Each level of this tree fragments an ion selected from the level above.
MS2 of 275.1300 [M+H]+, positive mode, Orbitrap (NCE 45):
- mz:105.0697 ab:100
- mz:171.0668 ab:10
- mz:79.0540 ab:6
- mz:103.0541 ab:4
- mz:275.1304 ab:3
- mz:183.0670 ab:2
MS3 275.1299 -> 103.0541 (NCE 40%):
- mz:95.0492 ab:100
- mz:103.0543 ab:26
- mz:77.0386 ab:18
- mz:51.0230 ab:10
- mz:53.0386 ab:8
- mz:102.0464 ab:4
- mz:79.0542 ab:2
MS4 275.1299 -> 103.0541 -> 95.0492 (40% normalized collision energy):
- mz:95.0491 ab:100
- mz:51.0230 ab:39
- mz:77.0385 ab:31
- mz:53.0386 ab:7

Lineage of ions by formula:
C17H15N4+ -(C9H8N4)-> C8H7+
Based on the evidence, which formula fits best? C17H14N4
Top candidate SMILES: N#Cc1ccc2ncnc(NCCc3ccccc3)c2c1
Chemical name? Senexin A
